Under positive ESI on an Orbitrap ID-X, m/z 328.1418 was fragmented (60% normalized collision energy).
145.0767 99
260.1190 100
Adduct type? [M+Na]+. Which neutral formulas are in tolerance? C19H19N3O (-0.8 ppm), C13H24ClF4N (-2.5 ppm), C14H19F4N3 (+3.5 ppm), C12H16FN9 (+4.3 ppm), C8H21F2N5O5 (+4.9 ppm); 11 CHNOPSFCl formulas within 5 ppm. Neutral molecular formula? C19H19N3O. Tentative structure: O=C(c1cc(-c2ccccc2)n(-c2ccccc2)n1)N(C)CC.
